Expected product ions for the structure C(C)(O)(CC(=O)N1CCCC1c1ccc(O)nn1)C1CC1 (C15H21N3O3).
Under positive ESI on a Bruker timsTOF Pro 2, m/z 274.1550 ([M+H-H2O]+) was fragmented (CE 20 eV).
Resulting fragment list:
strong (>30%): 109.0652 [C7H9O+] 124.0871 [C6H10N3+] 149.0715 [C8H9N2O+] 166.0978 [C8H12N3O+] 192.0770 [C9H10N3O2+] 274.1555 [C15H20N3O2+]
medium (5-30%): 81.0703 [C6H9+] 150.0922 [C9H12NO+] 164.0840 [C8H10N3O+]
weak (<5%): 79.0548 [C6H7+] 125.0845 [C7H11NO+]
